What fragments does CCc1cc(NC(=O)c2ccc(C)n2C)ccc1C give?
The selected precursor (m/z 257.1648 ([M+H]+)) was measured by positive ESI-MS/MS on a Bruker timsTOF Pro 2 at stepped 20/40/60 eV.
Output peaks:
77.0393 3 C6H5+
80.0503 5 C5H6N+
81.0579 6 C5H7N+
94.0658 9 C6H8N+
96.0815 45 C6H10N+
122.0605 100 C7H8NO+
134.0969 2 C9H12N+
257.1655 13 C16H21N2O+
